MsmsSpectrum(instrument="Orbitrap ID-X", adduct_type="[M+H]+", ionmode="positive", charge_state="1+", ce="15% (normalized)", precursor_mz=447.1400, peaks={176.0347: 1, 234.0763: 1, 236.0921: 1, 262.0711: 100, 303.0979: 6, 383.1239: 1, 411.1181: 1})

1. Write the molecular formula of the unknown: C21H22N2O9
2. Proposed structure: COc1ccc2cc(N(C)C(=O)C3=NOC4C(O)C=CC(O)C4(O)C3)c(=O)oc2c1OC
3. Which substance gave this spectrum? trichodermamide C
4. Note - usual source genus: Penicillium
